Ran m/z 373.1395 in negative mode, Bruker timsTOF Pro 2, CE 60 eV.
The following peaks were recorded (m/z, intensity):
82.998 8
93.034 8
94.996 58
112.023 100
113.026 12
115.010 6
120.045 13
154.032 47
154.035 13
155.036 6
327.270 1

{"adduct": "[M-H]-", "formula": "C20H23FN2O2S", "smiles": "CC(=O)NCc1ccc(C(=O)NCC2(c3ccc(F)cc3)CCCC2)s1"}
